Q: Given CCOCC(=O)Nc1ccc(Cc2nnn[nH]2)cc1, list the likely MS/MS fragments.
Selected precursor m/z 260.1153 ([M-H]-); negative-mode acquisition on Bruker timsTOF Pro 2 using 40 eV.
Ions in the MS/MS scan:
217.101/9,178.085/19,147.059/7,146.072/3,144.055/19,132.048/5,119.061/100,118.067/12,116.049/13,92.050/33
